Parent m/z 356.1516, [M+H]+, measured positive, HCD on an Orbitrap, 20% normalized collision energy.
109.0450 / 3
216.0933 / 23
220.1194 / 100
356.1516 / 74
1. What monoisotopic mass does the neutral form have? 355.1445
2. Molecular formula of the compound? C18H18FN5O2
3. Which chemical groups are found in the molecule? amide, benzene ring, pyrazole, pyrimidine, aryl fluoride
4. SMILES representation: c1cc(CC(=O)Nc2cc(C)nn2-c2nc(=O)c(C)c(C)[nH]2)ccc1F
